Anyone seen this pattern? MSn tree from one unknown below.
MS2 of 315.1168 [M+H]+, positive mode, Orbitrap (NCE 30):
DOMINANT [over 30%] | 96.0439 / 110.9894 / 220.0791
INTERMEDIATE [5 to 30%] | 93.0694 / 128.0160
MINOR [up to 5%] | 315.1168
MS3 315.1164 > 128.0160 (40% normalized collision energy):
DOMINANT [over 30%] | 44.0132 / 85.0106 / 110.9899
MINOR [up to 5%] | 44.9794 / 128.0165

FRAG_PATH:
C17H19N2O2S+ -(C12H13NO)-> C5H6NOS+
Q: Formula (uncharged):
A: C17H18N2O2S
Q: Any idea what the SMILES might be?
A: O=C(c1ccsc1)N1C2CCC1CC(Oc1cccnc1)C2
